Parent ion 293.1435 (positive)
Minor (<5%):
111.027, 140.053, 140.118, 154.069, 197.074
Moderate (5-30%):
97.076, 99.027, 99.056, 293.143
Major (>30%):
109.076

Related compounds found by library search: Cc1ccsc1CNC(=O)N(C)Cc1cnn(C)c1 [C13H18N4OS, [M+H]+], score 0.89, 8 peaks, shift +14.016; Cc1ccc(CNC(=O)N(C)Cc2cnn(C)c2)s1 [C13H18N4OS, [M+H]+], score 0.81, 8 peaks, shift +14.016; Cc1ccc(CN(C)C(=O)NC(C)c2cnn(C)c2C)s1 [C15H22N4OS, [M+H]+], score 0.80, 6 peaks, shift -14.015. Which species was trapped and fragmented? [M+H]+. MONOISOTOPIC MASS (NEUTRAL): 292.1358. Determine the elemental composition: C14H20N4OS. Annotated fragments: 111.027 C6H7S+; 109.076 C6H9N2+; 99.056 C4H7N2O+; 99.027 C5H7S+; 97.076 C5H9N2+. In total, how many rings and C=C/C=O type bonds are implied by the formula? 7. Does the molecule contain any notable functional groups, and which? urea; thiophene; pyrazole. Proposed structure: c1(C)c(CN(C)C(=O)NCc2cc(C)cs2)cnn1C. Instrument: Bruker timsTOF Pro 2. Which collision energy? 20 eV. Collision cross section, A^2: 172.9.
